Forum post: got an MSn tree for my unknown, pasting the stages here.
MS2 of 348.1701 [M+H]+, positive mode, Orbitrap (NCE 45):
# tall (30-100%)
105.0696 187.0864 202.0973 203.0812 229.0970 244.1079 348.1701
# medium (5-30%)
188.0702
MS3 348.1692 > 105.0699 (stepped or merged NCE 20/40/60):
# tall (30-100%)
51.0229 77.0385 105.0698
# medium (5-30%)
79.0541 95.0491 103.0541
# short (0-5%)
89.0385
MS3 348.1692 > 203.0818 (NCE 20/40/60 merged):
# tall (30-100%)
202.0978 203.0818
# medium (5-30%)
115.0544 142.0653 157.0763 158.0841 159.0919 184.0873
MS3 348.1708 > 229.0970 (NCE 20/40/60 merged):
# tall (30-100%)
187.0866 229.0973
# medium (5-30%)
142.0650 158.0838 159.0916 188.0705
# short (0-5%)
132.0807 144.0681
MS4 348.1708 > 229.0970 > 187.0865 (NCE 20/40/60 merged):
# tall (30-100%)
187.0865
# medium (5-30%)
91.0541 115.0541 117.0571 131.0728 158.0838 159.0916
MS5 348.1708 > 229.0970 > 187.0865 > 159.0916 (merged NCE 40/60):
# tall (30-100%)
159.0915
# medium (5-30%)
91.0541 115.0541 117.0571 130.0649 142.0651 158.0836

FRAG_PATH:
C21H22N3O2+ -(C13H13N3O2)-> C8H9+
C21H22N3O2+ -(C8H9N)-> C13H13N2O2+ -(C2H2O)-> C11H11N2O+ -(CO)-> C10H11N2+
{"formula": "C21H21N3O2", "smiles": "CC(=O)Nc1cc(C(=O)NC(C)c2ccccc2)c2ccc(C)nc2c1", "name": "7-ACETAMIDO-2-METHYL-N-(1-PHENYLETHYL)QUINOLINE-5-CARBOXAMIDE"}
